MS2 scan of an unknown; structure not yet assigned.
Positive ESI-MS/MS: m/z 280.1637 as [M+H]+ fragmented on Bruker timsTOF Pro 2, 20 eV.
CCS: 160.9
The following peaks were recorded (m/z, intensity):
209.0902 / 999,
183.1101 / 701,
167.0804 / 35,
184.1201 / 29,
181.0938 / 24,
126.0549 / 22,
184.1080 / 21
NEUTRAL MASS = 279.1558
PRECURSOR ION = C12H21F3N3O+
FRAGMENTS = 209.0902 C8H12F3N2O+; 183.1101 C7H14F3N2+; 167.0804 C6H10F3N2+
FORMULA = C12H20F3N3O
RDBE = 3
GROUPS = tertiary amine, urea, piperazine, trifluoromethyl
SMILES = CC1CC1NC(=O)N1CCN(CC(F)(F)F)C(C)C1
